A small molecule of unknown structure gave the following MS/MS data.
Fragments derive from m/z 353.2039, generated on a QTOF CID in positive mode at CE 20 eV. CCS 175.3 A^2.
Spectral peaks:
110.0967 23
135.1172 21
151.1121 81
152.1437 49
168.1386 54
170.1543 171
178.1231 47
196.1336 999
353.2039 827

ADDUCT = [M+H]+
PRECURSOR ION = C19H27F2N2O2+
FORMULA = C19H26F2N2O2
RDBE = 7
SMILES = O=C(NCCc1cc(F)ccc1F)N1CCCC(C2CCCCO2)C1
